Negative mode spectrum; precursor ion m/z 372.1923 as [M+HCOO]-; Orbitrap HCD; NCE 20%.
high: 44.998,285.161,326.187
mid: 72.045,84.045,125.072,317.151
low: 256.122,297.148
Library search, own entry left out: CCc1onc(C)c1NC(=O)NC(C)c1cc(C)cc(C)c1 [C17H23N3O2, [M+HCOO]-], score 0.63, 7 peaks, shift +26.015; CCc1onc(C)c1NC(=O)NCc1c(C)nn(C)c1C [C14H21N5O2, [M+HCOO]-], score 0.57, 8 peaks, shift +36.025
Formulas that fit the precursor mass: C16H29ClF3N (+0.1 ppm), C19H25N3O2 (-1.8 ppm), C11H27ClFN7O (-2.7 ppm), C12H25N9S (-3.9 ppm), C12H30FN5S2 (+4.4 ppm); 14 CHNOPSFCl formulas within 5 ppm
Formula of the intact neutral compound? C19H25N3O2
Which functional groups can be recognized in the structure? urea; benzene ring
SMILES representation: CCc1onc(C)c1NC(=O)NCC1CCc2ccccc2CC1
